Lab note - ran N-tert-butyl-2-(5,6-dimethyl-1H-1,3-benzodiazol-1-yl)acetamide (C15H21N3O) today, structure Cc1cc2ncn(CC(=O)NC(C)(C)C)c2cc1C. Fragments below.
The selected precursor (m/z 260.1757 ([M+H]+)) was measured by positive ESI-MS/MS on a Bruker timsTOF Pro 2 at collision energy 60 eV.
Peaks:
[77.0389,7]
[79.0544,4]
[91.0542,7]
[93.0699,5]
[103.0547,5]
[105.0701,10]
[117.0574,10]
[120.0810,10]
[131.0606,32]
[132.0683,38]
[132.0814,10]
[144.0687,11]
[145.0762,24]
[147.0922,97]
[158.0829,5]
[159.0919,100]
